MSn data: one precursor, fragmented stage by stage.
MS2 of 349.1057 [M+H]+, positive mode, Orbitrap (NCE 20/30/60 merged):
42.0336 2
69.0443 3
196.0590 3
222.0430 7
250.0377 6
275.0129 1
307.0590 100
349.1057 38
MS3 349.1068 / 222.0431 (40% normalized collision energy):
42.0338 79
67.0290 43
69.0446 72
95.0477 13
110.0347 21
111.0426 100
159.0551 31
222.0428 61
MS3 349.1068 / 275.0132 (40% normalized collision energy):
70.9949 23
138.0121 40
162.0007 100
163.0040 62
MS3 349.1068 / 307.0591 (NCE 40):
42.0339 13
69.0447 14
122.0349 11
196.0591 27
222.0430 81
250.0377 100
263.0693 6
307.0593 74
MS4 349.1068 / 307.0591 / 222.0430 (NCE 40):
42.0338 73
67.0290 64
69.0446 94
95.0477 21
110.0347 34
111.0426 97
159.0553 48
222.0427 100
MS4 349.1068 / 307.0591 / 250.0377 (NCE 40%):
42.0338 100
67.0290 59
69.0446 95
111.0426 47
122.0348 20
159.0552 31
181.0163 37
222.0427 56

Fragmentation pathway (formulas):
C16H18ClN4O3+, minus C3H6 gives C13H12ClN4O3+
Q: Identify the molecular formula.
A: C16H17ClN4O3
Q: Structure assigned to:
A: 8-(2-chlorophenoxy)-7-isopropyl-1,3-dimethyl-3,7-dihydro-1H-purine-2,6-dione
Q: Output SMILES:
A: CC(C)n1c(Oc2ccccc2Cl)nc2c1c(=O)n(C)c(=O)n2C
